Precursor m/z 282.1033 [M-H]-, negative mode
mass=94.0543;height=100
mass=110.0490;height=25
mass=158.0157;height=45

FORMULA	C11H17N5O2S
PRECURSOR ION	C11H16N5O2S-
SMILES	Cc1n[nH]c(C)c1S(=O)(=O)N(C)Cc1cnn(C)c1
INSTRUMENT	Bruker timsTOF Pro 2
COLLISION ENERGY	40 eV
CCS	157.7
